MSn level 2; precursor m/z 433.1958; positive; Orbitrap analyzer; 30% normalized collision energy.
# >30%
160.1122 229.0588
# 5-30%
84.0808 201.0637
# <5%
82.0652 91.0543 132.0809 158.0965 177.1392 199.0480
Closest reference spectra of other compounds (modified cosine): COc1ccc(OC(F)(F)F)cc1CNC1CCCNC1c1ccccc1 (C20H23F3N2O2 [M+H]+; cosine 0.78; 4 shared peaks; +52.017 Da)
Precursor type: [M+H]+
Which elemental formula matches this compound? C21H23F3N6O
Substructures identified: methoxy; secondary amine; benzene ring; piperidine; trifluoromethyl
Give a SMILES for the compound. COc1ccc(-n2nnnc2C(F)(F)F)cc1CNC1CCCNC1c1ccccc1
Proper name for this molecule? Vofopitant
